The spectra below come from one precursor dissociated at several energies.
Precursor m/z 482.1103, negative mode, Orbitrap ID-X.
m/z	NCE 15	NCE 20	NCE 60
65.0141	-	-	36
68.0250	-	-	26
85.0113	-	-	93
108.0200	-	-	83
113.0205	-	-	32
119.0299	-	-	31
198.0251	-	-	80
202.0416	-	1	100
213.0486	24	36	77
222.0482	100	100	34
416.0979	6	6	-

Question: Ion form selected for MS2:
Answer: [M+HCOO]-
Question: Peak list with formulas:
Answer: 222.0482 C10H6F2N3O-; 113.0205 C6H3F2-; 108.0200 C4H2N3O-; 68.0250 C2H2N3-; 65.0141 C3HN2-
Question: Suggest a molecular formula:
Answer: C22H17F2N5OS
Question: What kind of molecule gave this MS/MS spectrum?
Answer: Phenylpropanes
Question: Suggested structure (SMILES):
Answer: CC(c1nc(-c2ccc(C#N)cc2)cs1)C(O)(Cn1cncn1)c1ccc(F)cc1F
Question: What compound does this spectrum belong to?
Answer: Ravuconazole
